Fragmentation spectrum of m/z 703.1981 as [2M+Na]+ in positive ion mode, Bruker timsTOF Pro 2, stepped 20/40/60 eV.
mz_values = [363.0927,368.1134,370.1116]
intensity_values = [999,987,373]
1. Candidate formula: C16H15F3N2O3
2. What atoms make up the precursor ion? C32H30F6N4NaO6+
